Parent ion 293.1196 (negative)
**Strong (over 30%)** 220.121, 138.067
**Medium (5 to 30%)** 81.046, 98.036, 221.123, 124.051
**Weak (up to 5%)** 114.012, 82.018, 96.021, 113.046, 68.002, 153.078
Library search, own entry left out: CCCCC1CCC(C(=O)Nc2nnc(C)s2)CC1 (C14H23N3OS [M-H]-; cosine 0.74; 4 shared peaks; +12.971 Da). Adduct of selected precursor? [M-H]-. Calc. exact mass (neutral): 294.1263. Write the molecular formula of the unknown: C12H18N6OS. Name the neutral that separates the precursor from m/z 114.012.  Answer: C9H13N3O. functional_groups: amide; secondary amine; pyrazole. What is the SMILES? Cc1cnn(CC(C)NCC(=O)Nc2nnc(C)s2)c1. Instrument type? Bruker timsTOF Pro 2. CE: 40 eV. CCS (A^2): 170.4.
